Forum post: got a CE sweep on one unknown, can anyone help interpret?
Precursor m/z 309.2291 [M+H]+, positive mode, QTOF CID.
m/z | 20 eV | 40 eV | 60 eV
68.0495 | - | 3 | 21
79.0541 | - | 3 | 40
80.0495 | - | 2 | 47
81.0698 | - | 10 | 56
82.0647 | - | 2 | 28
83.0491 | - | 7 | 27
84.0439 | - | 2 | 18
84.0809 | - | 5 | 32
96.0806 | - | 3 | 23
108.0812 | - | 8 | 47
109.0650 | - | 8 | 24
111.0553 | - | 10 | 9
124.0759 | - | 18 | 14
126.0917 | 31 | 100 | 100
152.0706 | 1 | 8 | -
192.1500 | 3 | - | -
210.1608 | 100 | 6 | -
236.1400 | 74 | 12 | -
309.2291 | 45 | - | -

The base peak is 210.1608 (C11H20N3O+) when the collision energy is low and 126.0917 (C7H12NO+) when it is high.
Which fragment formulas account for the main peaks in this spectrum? 236.1400 C12H18N3O2+; 210.1608 C11H20N3O+; 126.0917 C7H12NO+; 124.0759 C7H10NO+; 111.0553 C5H7N2O+; 109.0650 C7H9O+; 108.0812 C7H10N+; 96.0806 C6H10N+. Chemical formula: C16H28N4O2. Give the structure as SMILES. C(NC(=O)CC1CCCN(C(=O)NCC(C)C)C1)C(C)C#N.
